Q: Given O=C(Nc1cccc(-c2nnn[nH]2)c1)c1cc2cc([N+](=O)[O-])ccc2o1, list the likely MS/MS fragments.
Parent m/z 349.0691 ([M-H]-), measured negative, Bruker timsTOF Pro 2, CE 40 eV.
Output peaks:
**tall [>30%]** 162.0192 217.0539 142.0300 234.0562
**medium [5-30%]** 218.0605 265.0630 235.0627 247.0633 246.0561 158.0366 138.0186 262.0516 189.0572 220.0496 132.0213 250.0517 206.0632 116.0265 219.0679 114.0340
